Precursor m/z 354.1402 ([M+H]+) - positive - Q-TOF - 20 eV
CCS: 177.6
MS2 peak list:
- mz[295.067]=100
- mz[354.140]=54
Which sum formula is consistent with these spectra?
C15H20FN5O2S
Functional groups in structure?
sulfonamide; benzene ring; aryl fluoride
SMILES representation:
CCN(C)S(=O)(=O)NC1CCc2nnc(-c3ccc(F)cc3)n2C1
